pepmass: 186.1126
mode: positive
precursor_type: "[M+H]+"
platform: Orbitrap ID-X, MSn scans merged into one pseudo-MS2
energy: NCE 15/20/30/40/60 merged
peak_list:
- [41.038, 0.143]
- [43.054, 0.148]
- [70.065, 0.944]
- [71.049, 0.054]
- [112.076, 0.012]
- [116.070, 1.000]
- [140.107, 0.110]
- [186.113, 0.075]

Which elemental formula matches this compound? C9H15NO3
Contained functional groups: carboxylic acid; amide; pyrrolidine
Best-matching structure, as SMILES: CC(C)C(=O)N1CCCC1C(=O)O
